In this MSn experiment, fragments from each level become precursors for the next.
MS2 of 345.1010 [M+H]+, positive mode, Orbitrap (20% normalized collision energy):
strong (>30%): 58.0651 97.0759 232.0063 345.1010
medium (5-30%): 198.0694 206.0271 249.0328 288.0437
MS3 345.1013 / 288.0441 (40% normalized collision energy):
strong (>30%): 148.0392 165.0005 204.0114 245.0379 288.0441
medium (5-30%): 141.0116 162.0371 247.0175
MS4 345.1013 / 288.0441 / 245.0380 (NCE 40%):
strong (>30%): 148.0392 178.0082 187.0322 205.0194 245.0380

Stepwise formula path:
C16H17N4O3S+, minus C3H7N gives C13H10N3O3S+, minus CHNO gives C12H9N2O2S+
FORMULA	C16H16N4O3S
SMILES	CNC(C)Cc1noc(-c2cnc(-c3ccc4c(c3)OCO4)s2)n1
